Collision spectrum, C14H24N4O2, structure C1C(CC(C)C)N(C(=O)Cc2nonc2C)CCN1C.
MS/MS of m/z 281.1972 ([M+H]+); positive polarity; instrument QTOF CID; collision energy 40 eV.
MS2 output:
m/z (Th) & height & annotation \\
224.176 & 0.13 & C12H22N3O+ \\
183.150 & 0.03 & C10H19N2O+ \\
168.077 & 0.07 & C7H10N3O2+ \\
157.170 & 0.35 & C9H21N2+ \\
155.154 & 0.03 & C9H19N2+ \\
154.098 & 0.04 & C7H12N3O+ \\
140.144 & 0.05 & C9H18N+ \\
127.051 & 0.10 & C5H7N2O2+ \\
125.071 & 0.12 & C6H9N2O+ \\
114.128 & 0.37 & C7H16N+ \\
111.056 & 1.00 & C5H7N2O+ \\
98.084 & 0.02 & C5H10N2+ \\
97.040 & 0.04 & C4H5N2O+ \\
83.086 & 0.09 & C6H11+ \\
Collision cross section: 170.0
